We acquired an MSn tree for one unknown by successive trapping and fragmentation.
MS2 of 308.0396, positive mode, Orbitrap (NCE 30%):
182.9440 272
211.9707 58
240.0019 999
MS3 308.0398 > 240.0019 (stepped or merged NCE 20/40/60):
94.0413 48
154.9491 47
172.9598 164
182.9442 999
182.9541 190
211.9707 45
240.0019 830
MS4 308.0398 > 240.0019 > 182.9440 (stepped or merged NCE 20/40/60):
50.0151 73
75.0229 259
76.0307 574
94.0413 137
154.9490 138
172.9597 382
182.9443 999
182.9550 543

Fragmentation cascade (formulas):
C13H15BrN3O+ -(C3H4N2)-> C10H11BrNO+ -(C3H7N)-> C7H4BrO+
{"adduct": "[M+H]+", "formula": "C13H14BrN3O", "smiles": "O=C(NCCCn1ccnc1)c1cccc(Br)c1"}
